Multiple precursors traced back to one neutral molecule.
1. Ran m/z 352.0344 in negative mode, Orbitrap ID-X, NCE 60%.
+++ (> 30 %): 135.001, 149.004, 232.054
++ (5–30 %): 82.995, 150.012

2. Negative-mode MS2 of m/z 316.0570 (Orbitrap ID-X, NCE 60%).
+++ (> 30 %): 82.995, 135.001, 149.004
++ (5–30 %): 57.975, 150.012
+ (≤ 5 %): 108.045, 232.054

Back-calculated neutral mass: 317.0650 from 352.0344 as [M+Cl]-, 317.0643 from 316.0570 as [M-H]-.
Formula	C15H15N3OS2
Fragments	from the [M-H]- precursor, 232.054 C11H10N3OS-, 150.012 C6H4N3S-, 149.004 C6H3N3S-, 135.001 C6H3N2S-, 82.995 C4H3S-
Smiles	OC(CNc1nc2cnccc2s1)(c1cccs1)C1CC1
Name	1-cyclopropyl-2-({[1,3]thiazolo[4,5-c]pyridin-2-yl}amino)-1-(thiophen-2-yl)ethan-1-ol
